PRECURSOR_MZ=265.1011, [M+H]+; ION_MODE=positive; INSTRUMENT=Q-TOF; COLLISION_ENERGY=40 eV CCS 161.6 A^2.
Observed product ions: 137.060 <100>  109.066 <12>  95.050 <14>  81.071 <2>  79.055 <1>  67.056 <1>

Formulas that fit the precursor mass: C13H16N2O2S (+2.2 ppm), C8H16F4N2OS (+7.1 ppm), C9H16N2O7 (-7.3 ppm), C15H17ClO2 (+8.0 ppm); 24 CHNOPSFCl formulas within 10 ppm. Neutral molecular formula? C13H16N2O2S. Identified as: 2,4,5-trimethyl-N-[(4-methyl-1,3-thiazol-2-yl)methyl]furan-3-carboxamide. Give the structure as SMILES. Cc1csc(CNC(=O)c2c(C)oc(C)c2C)n1.
